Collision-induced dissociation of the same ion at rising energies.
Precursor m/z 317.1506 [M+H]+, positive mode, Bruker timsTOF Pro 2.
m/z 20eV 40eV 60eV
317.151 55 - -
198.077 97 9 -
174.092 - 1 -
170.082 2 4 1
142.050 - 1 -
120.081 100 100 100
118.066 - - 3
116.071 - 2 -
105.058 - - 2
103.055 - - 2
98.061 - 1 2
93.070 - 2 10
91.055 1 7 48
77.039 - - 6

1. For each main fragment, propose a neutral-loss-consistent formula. 198.077 C9H12NO4+; 120.081 C8H10N+; 93.070 C7H9+; 91.055 C7H7+
2. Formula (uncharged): C17H20N2O4
3. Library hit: 1-[1-(4-methylphenyl)-5-oxopyrrolidine-3-carbonyl]pyrrolidine-3-carboxylic acid
4. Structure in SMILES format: Cc1ccc(N2CC(C(=O)N3CCC(C(=O)O)C3)CC2=O)cc1
